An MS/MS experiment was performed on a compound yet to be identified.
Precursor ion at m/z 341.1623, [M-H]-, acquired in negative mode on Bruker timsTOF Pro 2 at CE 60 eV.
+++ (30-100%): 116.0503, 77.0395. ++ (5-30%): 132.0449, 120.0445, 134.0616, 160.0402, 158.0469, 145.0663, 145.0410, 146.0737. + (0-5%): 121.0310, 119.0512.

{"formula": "C18H22N4O3", "groups": "amide, alcohol, benzene ring, pyridine", "smiles": "CN(C)c1ncccc1CNC(=O)C(CO)NC(=O)c1ccccc1"}
